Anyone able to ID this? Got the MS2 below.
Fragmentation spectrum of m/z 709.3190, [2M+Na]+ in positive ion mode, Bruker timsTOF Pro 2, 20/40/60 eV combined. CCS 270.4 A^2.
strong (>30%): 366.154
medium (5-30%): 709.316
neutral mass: 343.1644
precursor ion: C34H42N10NaO6+
fragments: 366.154 C17H21N5NaO3+
formula: C17H21N5O3
rdbe: 10
groups: amide, pyrazole, pyrimidine
smiles: Cn1cnc2c(C(=O)N3CC4(CCC4)C3C3CCCO3)n[nH]c2c1=O
